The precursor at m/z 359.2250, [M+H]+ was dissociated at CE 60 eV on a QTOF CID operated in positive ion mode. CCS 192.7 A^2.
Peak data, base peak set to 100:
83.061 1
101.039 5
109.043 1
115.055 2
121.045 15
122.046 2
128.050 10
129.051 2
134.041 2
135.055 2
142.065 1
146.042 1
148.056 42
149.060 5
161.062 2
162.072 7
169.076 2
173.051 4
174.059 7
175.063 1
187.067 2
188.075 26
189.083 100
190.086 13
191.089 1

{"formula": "C20H27FN4O", "smiles": "Cn1ccnc1C(NC(=O)NC1CCCCCCC1)c1cccc(F)c1"}
